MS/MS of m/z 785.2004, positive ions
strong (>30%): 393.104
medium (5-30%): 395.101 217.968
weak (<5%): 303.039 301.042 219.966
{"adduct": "[2M+H]+", "formula": "C19H21ClN2O3S", "fragments": "393.104 C19H22ClN2O3S+; 217.968 C7H5ClNO3S+", "smiles": "Cc1ccccc1C1CCN(C(=O)c2ccc(S(N)(=O)=O)c(Cl)c2)CC1", "name": "2-chloro-4-[4-(2-methylphenyl)piperidine-1-carbonyl]benzene-1-sulfonamide", "instrument": "Bruker timsTOF Pro 2", "collision_energy": "stepped 20/40/60 eV", "ccs": "281.6"}
